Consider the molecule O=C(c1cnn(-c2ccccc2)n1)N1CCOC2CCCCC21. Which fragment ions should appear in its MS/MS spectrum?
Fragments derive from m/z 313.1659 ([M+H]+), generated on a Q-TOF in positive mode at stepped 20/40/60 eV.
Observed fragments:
77.0390,7;79.0545,2;81.0704,4;89.0391,16;90.0346,4;116.0504,14;117.0457,23;124.1129,4;171.0675,24;172.0515,100;215.0933,64;216.0878,16;233.1033,10;313.1661,43
CCS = 174.5
